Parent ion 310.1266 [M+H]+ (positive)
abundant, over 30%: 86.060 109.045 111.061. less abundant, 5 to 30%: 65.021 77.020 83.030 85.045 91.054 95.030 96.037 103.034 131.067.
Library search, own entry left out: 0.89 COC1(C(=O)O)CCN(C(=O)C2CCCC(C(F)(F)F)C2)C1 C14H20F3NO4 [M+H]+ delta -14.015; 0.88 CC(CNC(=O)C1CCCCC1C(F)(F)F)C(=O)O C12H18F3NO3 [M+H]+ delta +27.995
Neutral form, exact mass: 309.1188
What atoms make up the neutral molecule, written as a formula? C13H18F3NO4
Identify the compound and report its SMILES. O=C(O)C1COCCN1C(=O)C1CCCC(C(F)(F)F)C1
Instrument: Bruker timsTOF Pro 2
Which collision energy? 60 eV
CCS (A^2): 163.2
